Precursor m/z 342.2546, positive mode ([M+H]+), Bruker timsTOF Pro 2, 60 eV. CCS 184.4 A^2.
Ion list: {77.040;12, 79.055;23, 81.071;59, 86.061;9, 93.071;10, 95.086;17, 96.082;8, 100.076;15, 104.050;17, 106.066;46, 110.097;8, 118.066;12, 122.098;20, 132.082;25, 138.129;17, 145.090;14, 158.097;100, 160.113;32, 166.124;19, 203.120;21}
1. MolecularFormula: C21H31N3O
2. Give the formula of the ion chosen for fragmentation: C21H32N3O+
3. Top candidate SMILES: O=C(NCC1CCN(c2ccccc2)C1)N1CCCC1C1CCCC1
